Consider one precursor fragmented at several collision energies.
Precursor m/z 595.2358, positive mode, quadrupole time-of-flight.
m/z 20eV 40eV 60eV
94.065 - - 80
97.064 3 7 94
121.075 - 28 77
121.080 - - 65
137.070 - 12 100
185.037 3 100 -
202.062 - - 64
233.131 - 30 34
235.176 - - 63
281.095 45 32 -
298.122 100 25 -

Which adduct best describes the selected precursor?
[2M+H]+
Which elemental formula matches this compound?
C13H19N3O3S
Report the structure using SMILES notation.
CNc1ccc(S(N)(=O)=O)cc1NC(=O)C1CC1(C)C
